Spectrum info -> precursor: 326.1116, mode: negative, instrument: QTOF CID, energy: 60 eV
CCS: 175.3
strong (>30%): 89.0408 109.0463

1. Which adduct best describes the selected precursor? [M-H]-
2. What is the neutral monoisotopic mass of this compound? 327.1183
3. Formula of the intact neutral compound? C18H15F2N3O
4. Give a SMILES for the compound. Cn1cnc(-c2ccc(F)cc2)c1NC(=O)Cc1cccc(F)c1
5. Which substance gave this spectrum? 2-(3-fluorophenyl)-N-[4-(4-fluorophenyl)-1-methyl-1H-imidazol-5-yl]acetamide
